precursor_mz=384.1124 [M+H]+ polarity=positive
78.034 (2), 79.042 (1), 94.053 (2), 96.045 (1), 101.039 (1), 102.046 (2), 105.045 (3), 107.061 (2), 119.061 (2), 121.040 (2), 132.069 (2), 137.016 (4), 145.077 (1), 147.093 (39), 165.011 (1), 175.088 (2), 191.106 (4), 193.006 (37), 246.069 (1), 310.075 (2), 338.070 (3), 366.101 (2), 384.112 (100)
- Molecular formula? C20H18ClN3O3
- Structural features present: amide; lactam; benzene ring; pyridine; furan; aryl chloride
- Compound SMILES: Cc1c(C(=O)NC2CCCN(c3cccnc3)C2=O)oc2c(Cl)cccc12
- Which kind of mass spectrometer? Bruker timsTOF Pro 2
- Which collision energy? stepped 20/40/60 eV
- CCS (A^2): 198.9
